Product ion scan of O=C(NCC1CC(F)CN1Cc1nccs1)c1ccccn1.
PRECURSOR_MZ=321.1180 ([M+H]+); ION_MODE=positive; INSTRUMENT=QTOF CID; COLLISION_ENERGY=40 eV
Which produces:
236.1204 [35][C12H15FN3O+]  216.1141 [67][C12H14N3O+]  207.0934 [100][C11H12FN2O+]  199.0705 [17][C9H12FN2S+]  187.0875 [20][C11H11N2O+]  173.0718 [59][C10H9N2O+]  161.0715 [14][C9H9N2O+]  149.0718 [11][C8H9N2O+]  135.0563 [51][C7H7N2O+]  114.0722 [57][C6H9FN+]
106.0296 [47][C6H4NO+]  102.0722 [28][C5H9FN+]  98.0068 [28]  94.0662 [82]  80.0506 [11]  78.0354 [27]
